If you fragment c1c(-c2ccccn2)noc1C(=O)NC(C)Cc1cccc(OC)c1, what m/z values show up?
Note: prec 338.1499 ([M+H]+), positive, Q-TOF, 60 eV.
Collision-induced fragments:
MZ: 77.039, 78.034, 78.046, 91.055, 105.045, 117.045, 121.065
I(rel): 18, 30, 10, 82, 15, 15, 100
